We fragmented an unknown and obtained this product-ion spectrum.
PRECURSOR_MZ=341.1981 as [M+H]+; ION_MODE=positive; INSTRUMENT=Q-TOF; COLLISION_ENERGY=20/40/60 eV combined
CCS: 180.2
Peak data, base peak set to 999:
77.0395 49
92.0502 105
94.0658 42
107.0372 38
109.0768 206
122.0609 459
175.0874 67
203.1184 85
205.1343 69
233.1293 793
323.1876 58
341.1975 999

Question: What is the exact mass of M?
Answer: 340.1899
Question: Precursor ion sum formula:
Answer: C19H25N4O2+
Question: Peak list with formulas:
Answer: 323.1876 C19H23N4O+; 233.1293 C13H17N2O2+; 205.1343 C12H17N2O+; 203.1184 C12H15N2O+; 175.0874 C10H11N2O+; 122.0609 C7H8NO+; 109.0768 C6H9N2+; 92.0502 C6H6N+
Question: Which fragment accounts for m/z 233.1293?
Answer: C13H17N2O2+
Question: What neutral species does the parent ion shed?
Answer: H2O (water) to 323.1876
Question: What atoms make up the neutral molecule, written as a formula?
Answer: C19H24N4O2
Question: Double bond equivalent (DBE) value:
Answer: 10
Question: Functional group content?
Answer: amide, methoxy, tertiary amine, pyridine, piperidine
Question: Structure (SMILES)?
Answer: C1CCC(C(=O)Nc2cccc(C)n2)CN1Cc1cccc(OC)n1
